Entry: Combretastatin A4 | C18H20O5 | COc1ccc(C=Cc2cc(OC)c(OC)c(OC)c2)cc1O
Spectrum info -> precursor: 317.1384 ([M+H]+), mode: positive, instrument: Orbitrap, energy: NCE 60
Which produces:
ms2 <- data.frame(peak_mz = c(227.0711, 225.0917, 212.0834, 211.0759, 210.0681, 199.0754, 183.0807, 182.0727, 181.0653, 165.0700, 153.0701, 137.0596, 121.0650, 103.0541, 91.0541, 57.0698),
  RelativeIntensity = c(45, 39, 30, 69, 27, 50, 56, 29, 38, 73, 30, 53, 30, 100, 33, 26))
